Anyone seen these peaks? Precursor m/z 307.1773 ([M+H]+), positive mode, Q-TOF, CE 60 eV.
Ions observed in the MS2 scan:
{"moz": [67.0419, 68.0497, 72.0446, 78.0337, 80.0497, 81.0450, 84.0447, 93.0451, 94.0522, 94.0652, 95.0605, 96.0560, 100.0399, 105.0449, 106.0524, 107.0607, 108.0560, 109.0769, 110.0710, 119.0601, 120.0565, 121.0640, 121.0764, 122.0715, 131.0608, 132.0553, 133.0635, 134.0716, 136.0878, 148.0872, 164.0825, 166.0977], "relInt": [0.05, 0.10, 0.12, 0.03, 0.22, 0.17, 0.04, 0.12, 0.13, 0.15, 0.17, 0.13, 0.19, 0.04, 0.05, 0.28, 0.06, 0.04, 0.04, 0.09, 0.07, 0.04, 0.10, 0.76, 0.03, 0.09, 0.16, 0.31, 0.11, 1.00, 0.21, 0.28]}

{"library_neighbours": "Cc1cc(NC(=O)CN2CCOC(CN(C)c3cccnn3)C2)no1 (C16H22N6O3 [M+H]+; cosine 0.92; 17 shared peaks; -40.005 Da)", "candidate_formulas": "C15H22N4O3 (+2.7 ppm), C15H30O2S2 (+4.3 ppm), C13H19FN8 (-5.4 ppm), C10H22F4N4O2 (+7.0 ppm), C10H20F2N8O (-9.1 ppm); 16 CHNOPSFCl formulas within 10 ppm", "formula": "C15H22N4O3", "smiles": "CC1CC(N2CCOC(CN(C)c3cccnn3)C2)C(=O)O1", "name": "5-methyl-3-(2-{[methyl(pyridazin-3-yl)amino]methyl}morpholin-4-yl)oxolan-2-one"}
